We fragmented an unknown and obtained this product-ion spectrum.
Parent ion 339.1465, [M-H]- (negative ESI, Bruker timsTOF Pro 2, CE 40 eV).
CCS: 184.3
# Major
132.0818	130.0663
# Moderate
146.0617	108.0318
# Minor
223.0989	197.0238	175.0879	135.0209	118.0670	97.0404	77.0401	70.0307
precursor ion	C18H19N4O3-
fragments	146.0617 C9H8NO-; 132.0818 C9H10N-; 130.0663 C9H8N-; 118.0670 C8H8N-; 108.0318 C5H4N2O-; 77.0401 C6H5-
formula	C18H20N4O3
rdbe	11
groups	lactam; urea; benzene ring; pyridine; piperazine
smiles	C1(c2ccccc2)CNC(=O)CN1C(=O)Nc1cccnc1OCC
